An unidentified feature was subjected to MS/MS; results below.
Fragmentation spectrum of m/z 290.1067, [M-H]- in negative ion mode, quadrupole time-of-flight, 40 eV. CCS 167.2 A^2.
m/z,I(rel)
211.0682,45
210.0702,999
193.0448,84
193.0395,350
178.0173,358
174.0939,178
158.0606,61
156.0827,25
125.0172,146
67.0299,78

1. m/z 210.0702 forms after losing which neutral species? C4H4N2
2. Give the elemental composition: C15H18ClN3O
3. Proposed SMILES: C(C)(C)(Cc1cccc(Cl)c1)C(=O)NCc1cc[nH]n1
